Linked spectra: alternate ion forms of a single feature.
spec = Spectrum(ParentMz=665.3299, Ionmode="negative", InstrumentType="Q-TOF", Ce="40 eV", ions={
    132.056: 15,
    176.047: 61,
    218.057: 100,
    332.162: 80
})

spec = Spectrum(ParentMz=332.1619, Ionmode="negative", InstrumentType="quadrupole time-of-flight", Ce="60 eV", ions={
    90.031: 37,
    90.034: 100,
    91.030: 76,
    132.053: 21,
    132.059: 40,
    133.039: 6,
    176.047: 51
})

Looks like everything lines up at 333.1686 from 665.3299 as [2M-H]-, 333.1692 from 332.1619 as [M-H]- neutral.
1. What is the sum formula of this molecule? C17H23N3O4
2. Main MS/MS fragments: from the [2M-H]- precursor, 332.162 C17H22N3O4-; 218.057 C10H8N3O3-; 176.047 C8H6N3O2-; 132.056 C7H6N3-
3. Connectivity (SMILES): O=C(CC(O)(CCC)CCC)Nc1cccc(-c2noc(=O)[nH]2)c1
4. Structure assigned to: 3-hydroxy-N-[3-(5-oxo-4,5-dihydro-1,2,4-oxadiazol-3-yl)phenyl]-3-propylhexanamide
